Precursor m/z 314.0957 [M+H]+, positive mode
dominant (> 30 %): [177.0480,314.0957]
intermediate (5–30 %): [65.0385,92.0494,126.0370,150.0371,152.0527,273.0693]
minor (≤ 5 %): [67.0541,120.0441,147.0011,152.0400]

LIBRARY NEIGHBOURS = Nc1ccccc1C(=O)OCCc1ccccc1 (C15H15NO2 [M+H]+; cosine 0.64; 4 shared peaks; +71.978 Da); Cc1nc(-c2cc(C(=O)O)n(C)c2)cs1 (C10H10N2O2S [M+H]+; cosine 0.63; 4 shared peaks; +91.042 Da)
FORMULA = C16H15N3O2S
SMILES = Cc1nc(Nc2ccc(C(=O)O)cc2)c2c(C)c(C)sc2n1
NAME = 4-[(2,5,6-trimethylthieno[2,3-d]pyrimidin-4-yl)amino]benzoic acid
INSTRUMENT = Orbitrap ID-X, MSn scans merged into one pseudo-MS2
COLLISION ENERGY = merged NCE 20/40/60
